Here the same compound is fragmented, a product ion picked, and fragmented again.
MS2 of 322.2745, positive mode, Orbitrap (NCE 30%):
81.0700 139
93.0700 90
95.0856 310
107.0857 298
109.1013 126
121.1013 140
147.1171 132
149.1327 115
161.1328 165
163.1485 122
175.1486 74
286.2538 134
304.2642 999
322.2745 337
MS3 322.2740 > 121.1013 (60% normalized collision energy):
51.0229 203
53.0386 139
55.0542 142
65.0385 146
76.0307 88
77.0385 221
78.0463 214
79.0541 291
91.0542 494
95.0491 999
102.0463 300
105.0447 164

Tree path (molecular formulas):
C20H36NO2+ -(C11H23NO2)-> C9H13+
{"adduct": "[M+H]+", "formula": "C20H35NO2", "smiles": "C=C1CCC2C(CN)C(C3(C)CCC(O)CC3CO)CCC12C", "name": "rosiptor"}
